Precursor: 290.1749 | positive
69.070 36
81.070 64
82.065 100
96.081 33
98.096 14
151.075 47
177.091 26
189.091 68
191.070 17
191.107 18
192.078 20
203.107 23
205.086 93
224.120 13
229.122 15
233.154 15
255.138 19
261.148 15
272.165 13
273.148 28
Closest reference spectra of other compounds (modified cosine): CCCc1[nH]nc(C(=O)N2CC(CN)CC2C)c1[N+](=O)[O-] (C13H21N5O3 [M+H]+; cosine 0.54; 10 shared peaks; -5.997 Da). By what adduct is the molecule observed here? [M+H]+. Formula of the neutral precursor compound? C17H23NO3. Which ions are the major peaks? 205.086 C12H13O3+, 189.091 C12H13O2+, 151.075 C9H11O2+, 82.065 C5H8N+, 81.070 C6H9+. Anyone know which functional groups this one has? ketone; methoxy; secondary amine; benzene ring; piperidine. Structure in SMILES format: COc1cc2c(cc1OC)C(=O)C(CC1CCNCC1)C2. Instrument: Orbitrap ID-X. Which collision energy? 45% (normalized).
